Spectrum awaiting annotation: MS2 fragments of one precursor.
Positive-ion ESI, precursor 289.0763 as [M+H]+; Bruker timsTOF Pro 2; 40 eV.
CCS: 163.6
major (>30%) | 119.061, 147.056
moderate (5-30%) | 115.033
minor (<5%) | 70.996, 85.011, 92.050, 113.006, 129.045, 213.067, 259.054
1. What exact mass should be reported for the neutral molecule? 288.0681
2. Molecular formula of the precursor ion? C13H13N4O2S+
3. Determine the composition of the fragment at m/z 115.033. C4H7N2S+
4. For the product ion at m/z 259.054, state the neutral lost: H2N2
5. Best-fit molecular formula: C13H12N4O2S
6. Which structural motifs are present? amide, lactam, benzene ring
7. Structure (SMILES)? CCc1nnsc1C(=O)N1CC(=O)Nc2ccccc21
